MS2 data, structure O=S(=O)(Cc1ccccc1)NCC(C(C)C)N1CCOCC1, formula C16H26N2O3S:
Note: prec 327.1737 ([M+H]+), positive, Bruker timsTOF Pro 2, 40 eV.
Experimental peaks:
142.1232/0.097 = C8H16NO+, 100.0763/0.123 = C5H10NO+, 91.0547/1.000 = C7H7+, 88.0762/0.080 = C4H10NO+
CCS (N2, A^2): 171.4
